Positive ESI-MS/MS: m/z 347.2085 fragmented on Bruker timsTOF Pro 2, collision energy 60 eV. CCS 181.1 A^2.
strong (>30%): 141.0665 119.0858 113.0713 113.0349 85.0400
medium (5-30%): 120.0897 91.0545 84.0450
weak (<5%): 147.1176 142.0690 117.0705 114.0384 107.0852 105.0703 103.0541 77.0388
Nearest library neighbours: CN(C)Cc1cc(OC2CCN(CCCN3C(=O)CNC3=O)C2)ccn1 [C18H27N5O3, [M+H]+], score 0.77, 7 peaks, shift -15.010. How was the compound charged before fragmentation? [M+H]+. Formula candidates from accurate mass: C18H26N4O3 (+2.1 ppm), C16H31N2O4P (-2.7 ppm), C15H30ClF3N2O (+3.9 ppm), C14H30F3N2O2P (+4.4 ppm), C18H26F4N2 (-5.7 ppm); 28 CHNOPSFCl formulas within 10 ppm. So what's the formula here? C18H26N4O3. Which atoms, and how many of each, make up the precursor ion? C18H27N4O3+. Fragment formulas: 141.0665 C6H9N2O2+; 119.0858 C9H11+; 113.0713 C5H9N2O+; 113.0349 C4H5N2O2+; 105.0703 C8H9+; 91.0545 C7H7+; 85.0400 C3H5N2O+; 84.0450 C4H6NO+. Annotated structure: Cc1ccc(CC(C)NC(=O)NCCCN2C(=O)CNC2=O)c(C)c1.
